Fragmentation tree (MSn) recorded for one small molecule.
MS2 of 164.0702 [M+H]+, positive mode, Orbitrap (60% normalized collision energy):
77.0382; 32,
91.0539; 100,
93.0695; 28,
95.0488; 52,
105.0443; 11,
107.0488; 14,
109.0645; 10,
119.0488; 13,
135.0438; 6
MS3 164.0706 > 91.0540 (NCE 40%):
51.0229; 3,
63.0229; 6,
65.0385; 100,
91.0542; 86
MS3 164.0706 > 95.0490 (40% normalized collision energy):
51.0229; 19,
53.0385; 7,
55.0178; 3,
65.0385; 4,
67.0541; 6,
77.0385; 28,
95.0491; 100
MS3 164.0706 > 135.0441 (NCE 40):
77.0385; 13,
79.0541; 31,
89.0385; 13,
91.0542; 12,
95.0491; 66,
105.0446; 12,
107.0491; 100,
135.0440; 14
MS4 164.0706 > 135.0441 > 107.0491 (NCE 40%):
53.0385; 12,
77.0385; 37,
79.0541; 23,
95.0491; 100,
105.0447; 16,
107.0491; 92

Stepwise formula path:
C9H10NO2+ -(C2H3NO2)-> C7H7+
C9H10NO2+ -(C3H3NO)-> C6H7O+
C9H10NO2+ -(CH3N)-> C8H7O2+ -(CO)-> C7H7O+
1. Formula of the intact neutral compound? C9H9NO2
2. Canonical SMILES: c1cc2c(cc1C(=O)O)CNC2
3. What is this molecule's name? Isoindoline-5-carboxylic acid
